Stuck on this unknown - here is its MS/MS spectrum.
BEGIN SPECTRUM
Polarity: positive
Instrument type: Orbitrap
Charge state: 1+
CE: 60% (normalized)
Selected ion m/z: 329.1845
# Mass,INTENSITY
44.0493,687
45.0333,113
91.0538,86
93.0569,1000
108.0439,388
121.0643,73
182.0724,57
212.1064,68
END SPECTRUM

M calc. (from [M+H]+): 329.1845 - 1.0073 = 328.1772 Da
Taking C19H24N2O3 from the 18 candidates at 5 ppm (-4.5 ppm error, RDBE 9).
The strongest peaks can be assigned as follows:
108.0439 C6H6NO+, loss of C13H19NO2
93.0569 C6H7N+, loss of C13H18NO3
91.0538 C7H7+, loss of C12H18N2O3; benzyl/tropylium
45.0333 C2H5O+, loss of C17H20N2O2
44.0493 C2H6N+, loss of C17H19NO3
Explained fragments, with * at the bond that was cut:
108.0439 *Nc1ccc(O*)cc1
93.0569 *Nc1ccc(*)cc1
91.0538 *Cc1ccc(*)cc1
Candidate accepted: COCCc1ccc(Oc2ccc(NC(=O)CC(C)N)cc2)cc1, C19H24N2O3.
Without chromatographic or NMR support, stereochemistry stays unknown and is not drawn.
